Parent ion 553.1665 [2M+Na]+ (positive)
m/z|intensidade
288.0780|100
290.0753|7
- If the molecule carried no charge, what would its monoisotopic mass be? 265.0885
- Molecular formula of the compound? C12H15N3O2S
- Which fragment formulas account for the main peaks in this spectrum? 288.0780 C12H15N3NaO2S+
- Which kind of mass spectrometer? Bruker timsTOF Pro 2
- Energy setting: stepped 20/40/60 eV
- CCS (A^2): 232.8
